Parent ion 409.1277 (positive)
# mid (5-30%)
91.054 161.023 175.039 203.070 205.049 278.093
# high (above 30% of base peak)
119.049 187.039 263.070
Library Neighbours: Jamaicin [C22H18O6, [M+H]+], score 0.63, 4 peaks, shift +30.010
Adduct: [M+H-H2O]+
Formula: C23H22O8
Fragments: 263.070 C17H11O3+, 187.039 C11H7O3+, 119.049 C8H7O+
Rdbe: 13
Class: Isoflavonoids / Rotenoids
Smiles: O1c2ccc3c(c2CC1C(=C)C)OC1C(O)Oc2cc(OC)c(OC)cc2C1(O)C3=O
Instrument: Orbitrap ID-X
Collision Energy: 60% (normalized)
